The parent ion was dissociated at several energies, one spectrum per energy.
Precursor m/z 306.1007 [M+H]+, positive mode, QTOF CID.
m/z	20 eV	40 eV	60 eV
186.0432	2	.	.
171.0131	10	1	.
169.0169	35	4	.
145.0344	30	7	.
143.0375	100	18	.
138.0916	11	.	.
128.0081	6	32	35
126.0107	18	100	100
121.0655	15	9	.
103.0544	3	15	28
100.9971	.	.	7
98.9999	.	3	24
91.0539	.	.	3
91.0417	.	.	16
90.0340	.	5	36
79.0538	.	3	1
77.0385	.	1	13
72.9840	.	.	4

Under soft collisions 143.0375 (C6H8ClN2+) leads; under hard collisions 126.0107 (C6H5ClN+) leads.
1. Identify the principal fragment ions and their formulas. 169.0169 C7H6ClN2O+, 143.0375 C6H8ClN2+, 138.0916 C8H12NO+, 126.0107 C6H5ClN+, 121.0655 C8H9O+, 103.0544 C8H7+, 91.0417 C6H5N+, 90.0340 C6H4N+
2. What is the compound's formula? C15H16ClN3O2
3. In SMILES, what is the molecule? O=C(NCc1ccc(Cl)cn1)NC(CO)c1ccccc1
